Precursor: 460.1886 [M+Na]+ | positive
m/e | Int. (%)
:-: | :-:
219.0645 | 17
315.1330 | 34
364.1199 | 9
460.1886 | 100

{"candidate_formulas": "C22H27N7OS (-0.9 ppm), C18H33Cl2F4N3 (+1.4 ppm), C20H33ClFNO6 (+3.1 ppm); 67 CHNOPSFCl formulas within 5 ppm", "formula": "C22H27N7OS", "smiles": "CCN(CC)C(=O)CSc1nc2ccccc2c2nc(CCn3nc(C)cc3C)nn12", "instrument": "Orbitrap ID-X", "collision_energy": "stepped or merged NCE 20/45/60"}
